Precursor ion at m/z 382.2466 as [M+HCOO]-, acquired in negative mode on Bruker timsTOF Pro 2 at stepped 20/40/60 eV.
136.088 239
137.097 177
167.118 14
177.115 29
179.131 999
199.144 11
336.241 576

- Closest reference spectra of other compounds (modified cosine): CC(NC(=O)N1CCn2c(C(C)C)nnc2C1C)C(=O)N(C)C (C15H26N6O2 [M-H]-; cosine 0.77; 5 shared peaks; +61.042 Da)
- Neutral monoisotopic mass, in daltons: 337.2478
- Neutral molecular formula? C17H31N5O2
- Main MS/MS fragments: 336.241 C17H30N5O2-, 179.131 C9H15N4-, 136.088 C7H10N3-
- Number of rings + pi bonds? 5
- Which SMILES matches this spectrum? CCC(CC)(CNC(=O)N1CCn2c(C(C)C)nnc2C1C)OC
